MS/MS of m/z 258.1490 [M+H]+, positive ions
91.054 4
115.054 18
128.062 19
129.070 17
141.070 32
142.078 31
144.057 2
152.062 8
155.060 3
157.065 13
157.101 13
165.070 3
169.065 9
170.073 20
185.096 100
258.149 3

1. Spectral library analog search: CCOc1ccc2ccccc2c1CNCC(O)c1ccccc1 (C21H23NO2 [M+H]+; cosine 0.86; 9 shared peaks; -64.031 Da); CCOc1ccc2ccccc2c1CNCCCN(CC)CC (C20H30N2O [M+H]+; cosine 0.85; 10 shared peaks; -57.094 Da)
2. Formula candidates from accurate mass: C16H19NO2 (+0.6 ppm), C9H19N7S (-2.1 ppm), C11H20ClN5 (+3.9 ppm); 8 CHNOPSFCl formulas within 5 ppm
3. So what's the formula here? C16H19NO2
4. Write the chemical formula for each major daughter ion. 185.096 C13H13O+, 170.073 C12H10O+, 157.065 C11H9O+, 142.078 C11H10+, 141.070 C11H9+, 129.070 C10H9+, 128.062 C10H8+, 115.054 C9H7+
5. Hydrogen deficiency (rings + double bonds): 8
6. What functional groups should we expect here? amide, benzene ring
7. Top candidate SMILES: CCC(=O)NCC=C1CCc2ccc3c(c21)CCO3
8. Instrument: Orbitrap ID-X, MSn scans merged into one pseudo-MS2
9. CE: merged NCE 15/20/40/60
